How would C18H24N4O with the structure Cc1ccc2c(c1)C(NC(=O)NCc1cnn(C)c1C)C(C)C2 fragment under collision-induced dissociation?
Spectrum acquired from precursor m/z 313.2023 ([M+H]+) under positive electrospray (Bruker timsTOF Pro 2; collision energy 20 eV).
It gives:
|| m/z || I || ion ||
|| 97.0765 || 1.00 || C5H9N2+ ||
|| 109.0766 || 0.40 || C6H9N2+ ||
|| 145.1018 || 0.33 || C11H13+ ||
|| 152.0821 || 0.11 || C7H10N3O+ ||
|| 313.2028 || 0.96 || C18H25N4O+ ||
